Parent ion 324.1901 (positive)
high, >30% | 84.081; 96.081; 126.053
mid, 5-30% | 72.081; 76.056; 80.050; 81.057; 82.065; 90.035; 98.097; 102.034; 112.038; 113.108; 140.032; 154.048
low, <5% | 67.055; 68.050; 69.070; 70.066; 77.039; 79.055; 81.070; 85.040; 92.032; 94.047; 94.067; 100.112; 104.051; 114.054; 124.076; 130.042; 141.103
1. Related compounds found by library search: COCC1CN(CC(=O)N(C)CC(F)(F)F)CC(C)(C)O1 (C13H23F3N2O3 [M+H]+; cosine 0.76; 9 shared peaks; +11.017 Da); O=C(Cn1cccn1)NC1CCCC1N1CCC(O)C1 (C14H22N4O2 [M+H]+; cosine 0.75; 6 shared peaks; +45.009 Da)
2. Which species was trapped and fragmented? [M+H]+
3. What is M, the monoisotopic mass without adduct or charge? 323.1821
4. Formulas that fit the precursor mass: C15H28F2NO2P (+0.8 ppm), C10H26N7O3P (-2.0 ppm), C14H24F3N3O2 (+2.4 ppm), C14H30ClN3OS (+9.3 ppm); 24 CHNOPSFCl formulas within 10 ppm
5. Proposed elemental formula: C14H24F3N3O2
6. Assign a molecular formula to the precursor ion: C14H25F3N3O2+
7. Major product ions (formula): 126.053 C4H7F3N+; 96.081 C6H10N+; 84.081 C5H10N+
8. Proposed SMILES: CC(C)N1C(=O)CN(CC(=O)N(C)CC(F)(F)F)CC1(C)C
9. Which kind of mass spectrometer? Bruker timsTOF Pro 2
10. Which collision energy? 60 eV
11. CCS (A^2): 174.2
